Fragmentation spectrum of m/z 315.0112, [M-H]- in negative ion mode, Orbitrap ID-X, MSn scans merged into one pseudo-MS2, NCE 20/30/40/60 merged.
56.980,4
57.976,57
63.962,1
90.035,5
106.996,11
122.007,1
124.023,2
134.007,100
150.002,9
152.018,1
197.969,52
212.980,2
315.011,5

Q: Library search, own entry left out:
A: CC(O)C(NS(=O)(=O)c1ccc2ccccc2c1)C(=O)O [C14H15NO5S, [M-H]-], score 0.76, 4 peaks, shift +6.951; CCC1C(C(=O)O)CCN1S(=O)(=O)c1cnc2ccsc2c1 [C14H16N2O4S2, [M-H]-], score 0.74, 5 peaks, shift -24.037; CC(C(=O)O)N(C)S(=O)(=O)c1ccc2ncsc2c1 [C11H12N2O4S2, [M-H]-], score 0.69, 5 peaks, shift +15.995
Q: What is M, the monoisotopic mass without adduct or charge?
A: 316.0188
Q: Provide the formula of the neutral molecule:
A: C11H12N2O5S2
Q: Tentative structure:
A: CC(O)C(NS(=O)(=O)c1ccc2ncsc2c1)C(=O)O
